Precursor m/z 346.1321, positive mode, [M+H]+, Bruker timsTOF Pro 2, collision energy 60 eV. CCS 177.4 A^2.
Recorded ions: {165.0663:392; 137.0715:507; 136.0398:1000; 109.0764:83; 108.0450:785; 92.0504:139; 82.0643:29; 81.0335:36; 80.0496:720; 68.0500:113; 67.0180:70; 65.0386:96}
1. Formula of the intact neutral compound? C18H20ClN3O2
2. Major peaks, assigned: 136.0398 C7H6NO2+; 108.0450 C6H6NO+; 80.0496 C5H6N+
3. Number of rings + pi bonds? 10
4. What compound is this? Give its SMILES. Cc1nn(C)c(=O)c(C(=O)N2CC(C)(C)c3c(Cl)cccc32)c1C
